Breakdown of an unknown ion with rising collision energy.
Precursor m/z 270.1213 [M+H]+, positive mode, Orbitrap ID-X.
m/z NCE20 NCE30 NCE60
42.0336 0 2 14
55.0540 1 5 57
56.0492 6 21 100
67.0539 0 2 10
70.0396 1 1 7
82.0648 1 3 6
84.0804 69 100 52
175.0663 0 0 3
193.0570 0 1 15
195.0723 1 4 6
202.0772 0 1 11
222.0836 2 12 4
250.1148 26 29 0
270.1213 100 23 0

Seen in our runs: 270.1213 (C13H15F3N3+) tops the low-energy scan, 56.0492 (C3H6N+) tops the high-energy scan.
Key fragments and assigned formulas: 250.1148 C13H14F2N3+; 222.0836 C11H10F2N3+; 202.0772 C11H9FN3+; 193.0570 C10H7F2N2+; 84.0804 C5H10N+; 56.0492 C3H6N+; 55.0540 C4H7+; 42.0336 C2H4N+. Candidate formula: C13H14F3N3. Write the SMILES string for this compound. FC(F)(F)c1nc2ccccc2n1C1CCNCC1.
